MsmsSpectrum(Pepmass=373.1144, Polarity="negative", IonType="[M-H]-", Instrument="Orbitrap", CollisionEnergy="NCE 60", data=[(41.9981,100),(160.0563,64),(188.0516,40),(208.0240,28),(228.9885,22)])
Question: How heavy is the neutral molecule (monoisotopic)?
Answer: 374.1213
Question: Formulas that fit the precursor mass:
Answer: C19H25Cl2FO2 (+0.3 ppm), C11H19FN10S2 (-0.8 ppm), C12H18F4N4O5 (+0.9 ppm), C18H19FN4O2S (+1.1 ppm), C17H26O5S2 (-1.3 ppm); 54 CHNOPSFCl formulas within 5 ppm
Question: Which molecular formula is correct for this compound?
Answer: C18H19FN4O2S
Question: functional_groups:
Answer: amide, benzene ring, pyrazole, thiazole, aryl fluoride
Question: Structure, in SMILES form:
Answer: CCc1nn(C)cc1NC(=O)Cn1c(-c2ccc(F)cc2)c(C)sc1=O
